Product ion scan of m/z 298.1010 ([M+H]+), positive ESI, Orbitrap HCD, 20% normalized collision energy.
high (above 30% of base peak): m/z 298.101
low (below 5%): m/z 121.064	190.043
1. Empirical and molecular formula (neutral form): C16H15N3OS
2. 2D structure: COc1cccc(Cc2csc(Nc3ccccn3)n2)c1
